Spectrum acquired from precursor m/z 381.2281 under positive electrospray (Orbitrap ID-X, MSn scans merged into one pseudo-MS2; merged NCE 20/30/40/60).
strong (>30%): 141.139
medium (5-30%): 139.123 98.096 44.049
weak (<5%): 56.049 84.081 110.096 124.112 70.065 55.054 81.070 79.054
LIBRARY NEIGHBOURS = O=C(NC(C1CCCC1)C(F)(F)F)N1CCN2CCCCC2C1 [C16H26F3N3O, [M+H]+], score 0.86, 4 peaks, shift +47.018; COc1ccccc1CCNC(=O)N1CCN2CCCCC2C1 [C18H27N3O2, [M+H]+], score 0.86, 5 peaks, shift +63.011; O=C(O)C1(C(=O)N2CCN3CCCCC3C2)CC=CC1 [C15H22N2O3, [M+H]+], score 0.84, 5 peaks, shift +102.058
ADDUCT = [M+H]+
FORMULA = C22H28N4O2
FRAGMENTS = 141.139 C8H17N2+, 139.123 C8H15N2+, 98.096 C6H12N+
DIAGNOSTIC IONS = 84.081 = tetrahydropyridinium (piperidine type)
GROUPS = tertiary amine, urea, benzene ring, pyridine, piperidine, piperazine
SMILES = O=C(NCc1ccc(Cn2ccccc2=O)cc1)N1CCN2CCCCC2C1
